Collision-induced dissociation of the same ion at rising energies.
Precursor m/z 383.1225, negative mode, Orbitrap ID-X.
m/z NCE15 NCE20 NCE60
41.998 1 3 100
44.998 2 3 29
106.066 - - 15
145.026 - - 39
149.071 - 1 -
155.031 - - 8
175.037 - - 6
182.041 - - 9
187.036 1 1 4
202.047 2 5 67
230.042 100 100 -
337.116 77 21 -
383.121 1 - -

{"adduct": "[M+HCOO]-", "fragments": "337.116 C17H16F3N2O2-, 106.066 C7H8N-, 41.998 CNO-", "formula": "C17H17F3N2O2", "smiles": "Cc1ccc(NC(=O)NCC(O)c2ccc(C(F)(F)F)cc2)cc1"}
